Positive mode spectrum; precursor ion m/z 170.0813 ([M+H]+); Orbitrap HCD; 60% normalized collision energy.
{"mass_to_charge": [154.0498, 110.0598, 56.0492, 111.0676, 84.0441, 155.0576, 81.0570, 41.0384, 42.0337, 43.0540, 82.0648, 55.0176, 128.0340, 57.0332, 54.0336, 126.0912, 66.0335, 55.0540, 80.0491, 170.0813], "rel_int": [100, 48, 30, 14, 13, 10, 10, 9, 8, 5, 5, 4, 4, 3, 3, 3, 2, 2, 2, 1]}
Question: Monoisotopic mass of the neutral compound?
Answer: 169.0739
Question: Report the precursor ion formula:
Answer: C8H12NO3+
Question: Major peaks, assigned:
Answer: 155.0576 C7H9NO3+; 154.0498 C7H8NO3+; 111.0676 C6H9NO+; 110.0598 C6H8NO+; 84.0441 C4H6NO+; 81.0570 C5H7N+; 56.0492 C3H6N+; 41.0384 C3H5+
Question: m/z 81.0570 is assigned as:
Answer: C5H7N+
Question: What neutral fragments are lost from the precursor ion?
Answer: CH3 (a methyl radical) to 155.0576
Question: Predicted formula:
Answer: C8H11NO3
Question: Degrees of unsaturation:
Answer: 4
Question: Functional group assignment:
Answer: carboxylic acid
Question: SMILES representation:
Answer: Cc1nc(C(C)C)oc1C(=O)O
